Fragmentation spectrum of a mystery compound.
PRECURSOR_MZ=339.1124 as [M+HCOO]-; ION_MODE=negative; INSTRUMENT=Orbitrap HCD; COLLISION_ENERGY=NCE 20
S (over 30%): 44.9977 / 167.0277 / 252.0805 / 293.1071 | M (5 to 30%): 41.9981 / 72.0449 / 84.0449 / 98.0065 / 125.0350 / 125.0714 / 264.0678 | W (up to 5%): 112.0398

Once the [M+HCOO]- adduct is accounted for, M = 339.1124 - 44.9982 = 294.1142 Da.
Even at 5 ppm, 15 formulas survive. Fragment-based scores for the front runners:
C8H19ClN8S 0.0 ppm, 80%
C13H18N4O2S -2.9 ppm, 100%
C7H17F3N4O5 -3.1 ppm, 70%
C11H12F2N8 -3.7 ppm, 87%
C13H15F5N2 -4.6 ppm, 87%
Anyone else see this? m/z 167.0277 fits C7H7N2OS- from C13H18N4O2S but nothing from C11H12F2N8.
Final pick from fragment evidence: C13H18N4O2S, at -2.9 ppm, RDBE 7.
Key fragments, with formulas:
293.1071 C13H17N4O2S-, loss of formic acid from the adduct (CH2O2)
167.0277 C7H7N2OS-, loss of C7H12N2O3
125.0714 C6H9N2O-, loss of C8H10N2O3S
98.0065 C4H4NS-, loss of C10H15N3O4
84.0449 C4H6NO-, loss of C10H13N3O3S
72.0449 C3H6NO-, loss of C11H13N3O3S
41.9981 CNO-, loss of C13H19N3O3S; cyanate
Fragments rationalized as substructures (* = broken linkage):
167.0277 *C(=O)NC(C)c1ncc(C)s1
125.0714 *Nc1c(C)noc1CC
98.0065 *c1ncc(C)s1
84.0449 *c1onc(C)c1*
Candidate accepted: CCc1onc(C)c1NC(=O)NC(C)c1ncc(C)s1, C13H18N4O2S.
